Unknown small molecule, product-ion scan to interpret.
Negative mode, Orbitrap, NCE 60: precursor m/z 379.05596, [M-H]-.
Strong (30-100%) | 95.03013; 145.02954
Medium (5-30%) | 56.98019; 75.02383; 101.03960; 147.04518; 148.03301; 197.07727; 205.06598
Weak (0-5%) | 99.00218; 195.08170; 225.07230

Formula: C20H13FN2O3S
Smiles: O=C1C(=O)N(c2nccs2)C(c2ccccc2F)C1=C(O)c1ccccc1
